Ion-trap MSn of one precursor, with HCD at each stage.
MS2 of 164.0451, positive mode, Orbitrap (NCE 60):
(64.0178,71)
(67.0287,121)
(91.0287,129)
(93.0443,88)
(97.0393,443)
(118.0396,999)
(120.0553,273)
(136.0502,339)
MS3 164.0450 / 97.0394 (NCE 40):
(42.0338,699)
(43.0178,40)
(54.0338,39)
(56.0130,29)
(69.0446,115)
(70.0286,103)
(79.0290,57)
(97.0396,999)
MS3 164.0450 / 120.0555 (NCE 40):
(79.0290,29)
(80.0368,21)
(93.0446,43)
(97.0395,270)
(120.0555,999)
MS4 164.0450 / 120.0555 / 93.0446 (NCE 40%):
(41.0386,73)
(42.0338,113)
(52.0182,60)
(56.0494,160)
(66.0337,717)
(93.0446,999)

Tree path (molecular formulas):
C7H6N3O2+, minus CO2 gives C6H6N3+, minus CHN gives C5H5N2+
ADDUCT: [M+H]+
FORMULA: C7H5N3O2
SMILES: O=C(O)c1cnc2nccn2c1
NAME: IMIDAZO[1,2-A]PYRIMIDINE-6-CARBOXYLIC ACID
